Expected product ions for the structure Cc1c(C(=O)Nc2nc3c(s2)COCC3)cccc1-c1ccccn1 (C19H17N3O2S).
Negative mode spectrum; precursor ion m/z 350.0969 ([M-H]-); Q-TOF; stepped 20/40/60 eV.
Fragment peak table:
DOMINANT, above 30% of base peak: 125.017, 320.086
INTERMEDIATE, 5-30%: 150.997, 236.083, 350.097
